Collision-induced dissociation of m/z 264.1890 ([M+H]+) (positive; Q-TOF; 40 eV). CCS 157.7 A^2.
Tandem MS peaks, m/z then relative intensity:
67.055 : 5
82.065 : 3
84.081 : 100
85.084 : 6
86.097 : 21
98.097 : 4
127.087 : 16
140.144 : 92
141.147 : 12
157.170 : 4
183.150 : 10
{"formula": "C12H23F2N3O", "name": "3-(2,2-difluoroethyl)-1-{[(2S)-1-(2-methylpropyl)pyrrolidin-2-yl]methyl}urea", "smiles": "C(F)(F)CNC(=O)NCC1CCCN1CC(C)C"}
